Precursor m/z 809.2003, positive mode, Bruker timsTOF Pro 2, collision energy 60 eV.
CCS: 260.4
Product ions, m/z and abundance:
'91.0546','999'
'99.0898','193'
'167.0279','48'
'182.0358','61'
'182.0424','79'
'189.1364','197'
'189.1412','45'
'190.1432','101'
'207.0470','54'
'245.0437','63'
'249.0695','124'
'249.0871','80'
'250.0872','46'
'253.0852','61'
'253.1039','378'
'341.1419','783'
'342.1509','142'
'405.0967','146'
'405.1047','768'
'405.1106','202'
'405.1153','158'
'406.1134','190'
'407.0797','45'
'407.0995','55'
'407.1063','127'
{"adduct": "[2M+H]+", "neutral_mass": "404.0977", "formula": "C18H20N4O3S2", "fragments": "167.0279 C7H7N2OS+; 99.0898 C5H11N2+; 91.0546 C7H7+", "rdbe": "11", "groups": "tertiary amine, sulfonamide, benzene ring, piperazine, thiophene, pyrimidine", "smiles": "O=c1[nH]c(CN2CCN(S(=O)(=O)Cc3ccccc3)CC2)nc2ccsc12"}
